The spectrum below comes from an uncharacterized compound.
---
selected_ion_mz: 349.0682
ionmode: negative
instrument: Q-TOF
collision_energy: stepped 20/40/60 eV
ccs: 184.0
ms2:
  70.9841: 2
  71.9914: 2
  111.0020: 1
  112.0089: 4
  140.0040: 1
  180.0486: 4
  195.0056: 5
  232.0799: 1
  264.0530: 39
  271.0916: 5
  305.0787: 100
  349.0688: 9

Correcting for [M-H]-, the parent compound comes out at 349.0682 + 1.0073 = 350.0755 Da.
Searched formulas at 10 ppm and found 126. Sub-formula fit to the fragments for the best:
C12H14F3N4O3P -0.2 ppm, 98%
C16H18N2O3S2 -1.2 ppm, 100%
C10H19N6O2PS2 +1.8 ppm, 100%
C13H16F2N2O5S +1.9 ppm, 100%
C14H18ClF2N2O2P -2.2 ppm, 99%
Tie-break: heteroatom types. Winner C16H18N2O3S2 (-1.2 ppm, RDBE 9); runner-up C10H19N6O2PS2 needs more element kinds.
Reading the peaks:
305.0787 C15H17N2OS2-, loss of carbon dioxide (CO2)
180.0486 C9H10NOS-, loss of C7H7NO2S
Fragments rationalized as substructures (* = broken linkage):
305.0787 *c1csc(CNC(=O)C2(c3cccs3)CCCCC2)n1
We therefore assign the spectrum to C(=O)(NCc1nc(C(=O)O)cs1)C1(c2cccs2)CCCCC1, a compound of formula C16H18N2O3S2.
